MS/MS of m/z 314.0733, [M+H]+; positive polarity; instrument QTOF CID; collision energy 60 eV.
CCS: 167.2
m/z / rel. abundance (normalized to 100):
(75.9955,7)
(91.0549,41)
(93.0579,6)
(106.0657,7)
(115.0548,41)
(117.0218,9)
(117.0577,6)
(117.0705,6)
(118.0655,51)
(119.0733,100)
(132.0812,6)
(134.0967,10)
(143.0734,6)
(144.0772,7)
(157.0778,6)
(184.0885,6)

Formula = C13H16ClN3O2S
Name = 4-chloro-N-(2-ethyl-6-methylphenyl)-1-methyl-1H-pyrazole-5-sulfonamide
Smiles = Cn1ncc(Cl)c1S(=O)(=O)Nc1c(C)cccc1CC
